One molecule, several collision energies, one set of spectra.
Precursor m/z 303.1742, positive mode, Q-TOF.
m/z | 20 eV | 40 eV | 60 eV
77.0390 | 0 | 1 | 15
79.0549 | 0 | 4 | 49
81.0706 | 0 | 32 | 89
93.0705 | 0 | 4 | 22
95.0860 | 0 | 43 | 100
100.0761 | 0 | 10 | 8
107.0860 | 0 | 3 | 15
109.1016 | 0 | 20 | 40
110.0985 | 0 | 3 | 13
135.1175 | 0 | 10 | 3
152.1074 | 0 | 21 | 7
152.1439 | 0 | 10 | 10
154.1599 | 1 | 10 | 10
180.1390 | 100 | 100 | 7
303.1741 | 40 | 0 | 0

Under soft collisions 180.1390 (C11H18NO+) leads; under hard collisions 95.0860 (C7H11+) leads.
Selected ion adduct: [M+H]+
Peak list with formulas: 180.1390 C11H18NO+; 152.1439 C10H18N+; 152.1074 C9H14NO+; 110.0985 C7H12N+; 109.1016 C8H13+; 107.0860 C8H11+; 100.0761 C5H10NO+; 95.0860 C7H11+
What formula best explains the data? C14H26N2O3S
Compound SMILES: CS(=O)(=O)CCNC(=O)N1CCC2(CCCCC2)CC1
